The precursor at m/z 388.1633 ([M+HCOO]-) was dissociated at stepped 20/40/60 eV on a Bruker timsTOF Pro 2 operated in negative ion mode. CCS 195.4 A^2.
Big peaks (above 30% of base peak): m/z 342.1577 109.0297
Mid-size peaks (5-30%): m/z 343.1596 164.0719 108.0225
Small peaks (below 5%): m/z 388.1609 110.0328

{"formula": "C17H21N5O3", "neutral_losses": "CH2O2 (formic acid from the adduct) to 342.1577", "smiles": "O=C(NCc1nnc2n1CCCC2)NCC1COc2ccccc2O1"}
